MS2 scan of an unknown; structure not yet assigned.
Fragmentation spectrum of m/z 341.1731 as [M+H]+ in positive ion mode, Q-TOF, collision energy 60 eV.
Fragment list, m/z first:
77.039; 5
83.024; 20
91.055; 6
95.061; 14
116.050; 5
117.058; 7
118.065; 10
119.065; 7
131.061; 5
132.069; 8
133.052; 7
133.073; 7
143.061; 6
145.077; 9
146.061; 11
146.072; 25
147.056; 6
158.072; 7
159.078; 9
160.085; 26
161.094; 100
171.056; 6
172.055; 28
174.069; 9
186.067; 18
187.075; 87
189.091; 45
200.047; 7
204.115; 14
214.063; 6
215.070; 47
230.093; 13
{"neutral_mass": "340.1648", "precursor_ion": "C17H21N6O2+", "fragments": "230.093 C12H12N3O2+, 215.070 C9H7N6O+, 204.115 C11H14N3O+, 186.067 C10H8N3O+, 158.072 C9H8N3+, 145.077 C9H9N2+, 133.052 C6H5N4+, 95.061 C5H7N2+", "formula": "C17H20N6O2", "rdbe": "11", "groups": "methoxy, urea, benzene ring, pyrazole", "smiles": "COc1cccc(-c2cc(NC(=O)NCc3ccnn3C)n(C)n2)c1"}
